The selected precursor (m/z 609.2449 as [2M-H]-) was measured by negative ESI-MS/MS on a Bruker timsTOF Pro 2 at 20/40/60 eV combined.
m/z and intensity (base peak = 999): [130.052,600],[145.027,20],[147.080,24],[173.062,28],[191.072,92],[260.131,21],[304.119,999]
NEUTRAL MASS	305.1263
FORMULA	C16H19NO5
SMILES	O=C(O)C1COCCN1C(=O)Cc1ccc2c(c1)CCCO2
